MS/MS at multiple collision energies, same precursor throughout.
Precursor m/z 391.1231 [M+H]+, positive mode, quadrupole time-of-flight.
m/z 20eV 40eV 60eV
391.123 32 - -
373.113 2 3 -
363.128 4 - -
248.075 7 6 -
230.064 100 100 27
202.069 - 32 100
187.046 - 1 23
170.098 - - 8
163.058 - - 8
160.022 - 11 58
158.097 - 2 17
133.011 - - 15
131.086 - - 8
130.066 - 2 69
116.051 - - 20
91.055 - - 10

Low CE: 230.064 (C13H12NOS+) most intense. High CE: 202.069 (C12H12NS+) most intense.
FRAGMENTS	230.064 C13H12NOS+, 202.069 C12H12NS+, 187.046 C11H9NS+, 160.022 C9H6NS+, 91.055 C7H7+
FORMULA	C21H18N4O2S
SMILES	CC(C)c1ccc(-c2nc(C(=O)Nc3cccc(-c4nnco4)c3)cs2)cc1
